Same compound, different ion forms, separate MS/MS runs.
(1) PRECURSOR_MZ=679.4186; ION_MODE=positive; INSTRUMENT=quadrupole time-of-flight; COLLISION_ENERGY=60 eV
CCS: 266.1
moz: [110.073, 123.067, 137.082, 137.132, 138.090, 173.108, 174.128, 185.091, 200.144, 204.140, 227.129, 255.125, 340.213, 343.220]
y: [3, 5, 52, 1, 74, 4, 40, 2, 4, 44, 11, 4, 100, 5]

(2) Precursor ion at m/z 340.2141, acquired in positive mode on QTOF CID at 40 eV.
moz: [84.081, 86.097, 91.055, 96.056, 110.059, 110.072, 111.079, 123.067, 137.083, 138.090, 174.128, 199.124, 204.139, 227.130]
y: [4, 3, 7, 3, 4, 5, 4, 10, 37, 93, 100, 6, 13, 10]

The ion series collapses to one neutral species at 339.2057 from 679.4186 as [2M+H]+; 339.2068 from 340.2141 as [M+H]+.
1. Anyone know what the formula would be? C19H25N5O
2. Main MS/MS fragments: from the [2M+H]+ precursor, 340.213 C19H26N5O+, 204.140 C13H18NO+, 174.128 C12H16N+, 138.090 C8H12NO+, 137.082 C6H9N4+
3. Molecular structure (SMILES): Cc1nnc2n1CCN(C(C(=O)N1CCCCC1)c1ccccc1)C2
